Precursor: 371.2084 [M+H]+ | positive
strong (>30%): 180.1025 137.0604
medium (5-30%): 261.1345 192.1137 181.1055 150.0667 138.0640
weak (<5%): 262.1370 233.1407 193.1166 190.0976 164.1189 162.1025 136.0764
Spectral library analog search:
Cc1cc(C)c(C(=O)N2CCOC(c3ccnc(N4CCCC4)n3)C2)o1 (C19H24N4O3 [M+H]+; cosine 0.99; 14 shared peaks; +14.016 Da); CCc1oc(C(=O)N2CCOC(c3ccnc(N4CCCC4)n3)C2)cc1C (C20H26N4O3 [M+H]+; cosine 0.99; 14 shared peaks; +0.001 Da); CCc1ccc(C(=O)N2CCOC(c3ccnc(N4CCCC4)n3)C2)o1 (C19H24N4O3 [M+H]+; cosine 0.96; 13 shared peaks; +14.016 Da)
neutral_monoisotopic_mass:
370.2005
Candidate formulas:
C20H26N4O3 (+1.7 ppm), C14H27N8O2P (+4.5 ppm), C18H23FN8 (-5.0 ppm), C20H26F4N2 (-5.6 ppm), C18H33F3S2 (+9.6 ppm); 57 CHNOPSFCl formulas within 10 ppm
What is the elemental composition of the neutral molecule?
C20H26N4O3
Elemental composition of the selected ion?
C20H27N4O3+
Major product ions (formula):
192.1137 C10H14N3O+, 180.1025 C10H14NO2+, 137.0604 C8H9O2+
Which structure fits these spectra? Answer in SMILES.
CCc1cc(C)c(C(=O)N2CCOC(c3ccnc(N4CCCC4)n3)C2)o1
Which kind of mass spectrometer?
Bruker timsTOF Pro 2
CE:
40 eV
Collision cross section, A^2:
193.8
